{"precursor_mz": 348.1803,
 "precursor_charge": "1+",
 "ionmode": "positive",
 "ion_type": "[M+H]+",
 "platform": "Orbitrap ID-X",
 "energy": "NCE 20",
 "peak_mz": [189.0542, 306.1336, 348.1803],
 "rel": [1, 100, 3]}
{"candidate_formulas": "C19H25NO5 (-0.7 ppm), C15H21F4N5 (-0.8 ppm), C16H26FNO6 (-4.0 ppm); 21 CHNOPSFCl formulas within 5 ppm", "formula": "C19H25NO5", "smiles": "CCN(CC)C(=O)COc1ccc2oc(C)c(C(=O)OC(C)C)c2c1"}
